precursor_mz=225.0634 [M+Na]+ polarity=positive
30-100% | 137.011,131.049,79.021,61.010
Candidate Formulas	C11H10N2O2 (-0.2 ppm), C8H14ClF3 (+2.8 ppm), C6H11ClN6 (+4.0 ppm), C6H13F3N2S (-4.8 ppm)
Formula	C11H10N2O2
Groups	carboxylic acid; benzene ring; pyrazole
Smiles	Cc1cc(C(=O)O)nn1-c1ccccc1
Name	5-methyl-1-phenyl-1H-pyrazole-3-carboxylic acid
Instrument	Orbitrap ID-X
Collision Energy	60% (normalized)
